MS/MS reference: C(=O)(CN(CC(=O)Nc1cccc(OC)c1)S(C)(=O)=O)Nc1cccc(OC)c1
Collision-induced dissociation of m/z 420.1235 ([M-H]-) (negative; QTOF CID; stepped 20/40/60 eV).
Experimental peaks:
strong (>30%): 191.0828 340.1307 78.9861 122.0615
medium (5-30%): 217.0625 107.0377 63.9630
